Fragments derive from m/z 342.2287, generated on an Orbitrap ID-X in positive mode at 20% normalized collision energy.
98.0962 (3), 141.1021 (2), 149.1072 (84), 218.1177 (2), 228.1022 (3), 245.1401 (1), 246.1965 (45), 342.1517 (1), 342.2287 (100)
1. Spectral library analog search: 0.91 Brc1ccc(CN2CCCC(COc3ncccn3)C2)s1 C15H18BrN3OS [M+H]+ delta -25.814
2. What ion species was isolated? [M+H]+
3. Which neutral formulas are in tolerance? C19H27N5O (-0.4 ppm), C19H35NS2 (+1.0 ppm), C11H29ClFN9 (-1.2 ppm), C14H27F4N5 (+3.4 ppm), C18H31NO5 (+3.5 ppm); 9 CHNOPSFCl formulas within 5 ppm
4. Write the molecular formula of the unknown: C19H27N5O
5. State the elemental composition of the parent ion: C19H28N5O+
6. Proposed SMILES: Cn1nc2c(c1CN1CCC(COc3cnccn3)CC1)CCCC2
